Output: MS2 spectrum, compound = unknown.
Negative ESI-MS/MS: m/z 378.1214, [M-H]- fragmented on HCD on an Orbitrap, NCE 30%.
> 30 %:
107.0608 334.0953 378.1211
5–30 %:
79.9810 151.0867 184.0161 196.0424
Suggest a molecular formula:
C18H22ClN3O4
Structure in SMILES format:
COc1cc(CNC(=O)c2n[nH]c3c2CC(C)OC3C)cc(Cl)c1OC
